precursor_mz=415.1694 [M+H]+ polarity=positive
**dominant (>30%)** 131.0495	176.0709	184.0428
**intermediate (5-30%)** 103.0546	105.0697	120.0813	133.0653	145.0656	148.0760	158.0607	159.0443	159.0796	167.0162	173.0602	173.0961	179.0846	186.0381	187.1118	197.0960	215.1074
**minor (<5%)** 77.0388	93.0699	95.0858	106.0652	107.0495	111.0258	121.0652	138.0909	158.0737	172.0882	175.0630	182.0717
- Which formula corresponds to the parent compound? C22H26N2O4S
- Identify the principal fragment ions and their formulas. 184.0428 C8H10NO2S+, 176.0709 C10H10NO2+, 131.0495 C9H7O+
- SMILES: CC(NC(=O)C1CC12CC(C)(C)Oc1ccccc12)c1cccc(S(N)(=O)=O)c1
- MS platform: Bruker timsTOF Pro 2
- CE: 40 eV
- Collision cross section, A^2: 193.0
